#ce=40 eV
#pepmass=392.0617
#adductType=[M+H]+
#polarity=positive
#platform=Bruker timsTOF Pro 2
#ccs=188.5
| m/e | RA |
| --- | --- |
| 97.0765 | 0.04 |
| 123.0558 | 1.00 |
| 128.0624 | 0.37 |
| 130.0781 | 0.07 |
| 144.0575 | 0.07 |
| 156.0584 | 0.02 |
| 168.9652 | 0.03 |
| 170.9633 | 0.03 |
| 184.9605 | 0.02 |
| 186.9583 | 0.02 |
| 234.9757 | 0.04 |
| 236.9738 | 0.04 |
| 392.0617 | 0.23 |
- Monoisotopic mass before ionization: 391.0532
- Which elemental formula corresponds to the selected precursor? C17H19BrN3O3+
- For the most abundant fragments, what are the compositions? 234.9757 C11H8BrO+, 144.0575 C8H6N3+, 130.0781 C10H10+, 128.0624 C10H8+, 123.0558 C6H7N2O+
- State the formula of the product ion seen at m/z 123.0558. C6H7N2O+
- Identify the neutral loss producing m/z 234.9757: C6H11N3O2
- Formula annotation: C17H18BrN3O3
- Calculate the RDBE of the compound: 10
- Substructures: carboxylic acid; amide; benzene ring; pyrrolidine; pyrazole; aryl bromide
- In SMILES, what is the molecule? Cc1cc(C(=O)N2CC(C(=O)O)C(c3ccc(Br)cc3)C2)n(C)n1
- Give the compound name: rac-(3R,4S)-4-(4-bromophenyl)-1-(1,3-dimethyl-1H-pyrazole-5-carbonyl)pyrrolidine-3-carboxylic acid
